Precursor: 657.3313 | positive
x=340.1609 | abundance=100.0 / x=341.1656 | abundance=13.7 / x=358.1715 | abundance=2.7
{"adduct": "[2M+Na]+", "neutral_mass": "317.1715", "formula": "C15H22F3N3O", "fragments": "340.1609 C15H22F3N3NaO+", "rdbe": "5", "instrument": "Bruker timsTOF Pro 2", "collision_energy": "40 eV", "ccs": "255.2"}
